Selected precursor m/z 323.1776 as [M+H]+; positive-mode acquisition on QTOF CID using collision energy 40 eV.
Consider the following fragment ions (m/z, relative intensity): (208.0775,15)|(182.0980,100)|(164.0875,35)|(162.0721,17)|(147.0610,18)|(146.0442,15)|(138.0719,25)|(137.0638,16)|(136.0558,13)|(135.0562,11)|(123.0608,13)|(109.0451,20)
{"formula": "C17H23FN2O3", "groups": "urea; benzene ring; morpholine; aryl fluoride", "smiles": "O=C(NCC1CCOCC1)N1CCOC(c2cccc(F)c2)C1"}
